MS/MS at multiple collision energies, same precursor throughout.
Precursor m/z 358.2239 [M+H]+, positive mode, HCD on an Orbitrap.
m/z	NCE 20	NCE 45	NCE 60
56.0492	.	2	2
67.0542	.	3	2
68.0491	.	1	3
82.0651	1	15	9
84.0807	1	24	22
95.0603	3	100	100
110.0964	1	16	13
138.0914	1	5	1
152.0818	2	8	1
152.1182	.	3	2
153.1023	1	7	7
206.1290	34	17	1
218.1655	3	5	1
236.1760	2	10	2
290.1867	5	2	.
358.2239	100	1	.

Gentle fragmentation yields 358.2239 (C19H28N5O2+) as the main ion, while stronger fragmentation makes 95.0603 (C5H7N2+) the main ion.
Fragment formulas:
236.1760 C13H22N3O+; 206.1290 C11H16N3O+; 110.0964 C7H12N+; 95.0603 C5H7N2+; 84.0807 C5H10N+; 82.0651 C5H8N+
Give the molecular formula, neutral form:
C19H27N5O2
Which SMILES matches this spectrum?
CC(C(=O)N1CCC(COc2ccc(C(C)(C)C)nn2)C1)n1cccn1
